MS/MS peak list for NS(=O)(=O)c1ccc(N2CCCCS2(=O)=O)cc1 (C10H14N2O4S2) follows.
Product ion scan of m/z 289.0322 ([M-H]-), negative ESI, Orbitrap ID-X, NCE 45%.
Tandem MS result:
TALL, >30%: m/z 79.9805,132.0686,225.0693
MEDIUM, 5-30%: m/z 61.9700,63.9618,78.9727,106.0531,161.1075,170.0145,183.0224
SHORT, <5%: m/z 77.9649,162.0915,195.0224,197.0382,289.0311
